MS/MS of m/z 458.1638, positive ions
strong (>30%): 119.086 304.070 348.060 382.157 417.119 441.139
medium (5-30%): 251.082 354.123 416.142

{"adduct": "[M+H]+", "formula": "C25H23N5O2S", "fragments": "441.139 C25H21N4O2S+, 416.142 C24H22N3O2S+, 354.123 C22H16N3O2+, 251.082 C15H11N2O2+", "neutral_losses": "H3N (ammonia) to 441.139", "class": "Organoheterocyclic compounds > Indoles and derivatives > N-alkylindoles", "smiles": "Cn1cc(C2=C(c3cn(CCCSC(=N)N)c4ccccc34)C(=O)NC2=O)c2ccccc21", "name": "bisindolylmaleimide IX", "instrument": "Orbitrap ID-X", "collision_energy": "30% (normalized)"}
